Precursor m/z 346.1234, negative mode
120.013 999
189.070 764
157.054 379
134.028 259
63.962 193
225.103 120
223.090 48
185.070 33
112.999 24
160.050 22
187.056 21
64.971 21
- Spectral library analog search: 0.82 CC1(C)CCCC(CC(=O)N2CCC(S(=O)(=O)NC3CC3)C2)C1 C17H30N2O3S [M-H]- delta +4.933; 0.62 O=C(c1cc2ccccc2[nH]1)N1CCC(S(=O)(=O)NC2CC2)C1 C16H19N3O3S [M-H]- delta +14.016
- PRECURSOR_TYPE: [M-H]-
- Formula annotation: C17H21N3O3S
- Which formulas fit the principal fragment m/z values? 225.103 C14H13N2O-; 189.070 C7H13N2O2S-; 185.070 C11H9N2O-; 157.054 C10H7NO-; 134.028 C4H8NO2S-; 120.013 C3H6NO2S-; 63.962 O2S-
- Which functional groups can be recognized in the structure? tertiary amine, sulfonamide, benzene ring, pyridine, pyrrolidine
- Record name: N-cyclopropyl-1-[(2-oxo-1,2-dihydroquinolin-3-yl)methyl]pyrrolidine-3-sulfonamide
- What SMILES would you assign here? O=c1[nH]c2ccccc2cc1CN1CCC(S(=O)(=O)NC2CC2)C1
- Instrument: Bruker timsTOF Pro 2
- CE: 40 eV
- CCS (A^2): 176.9
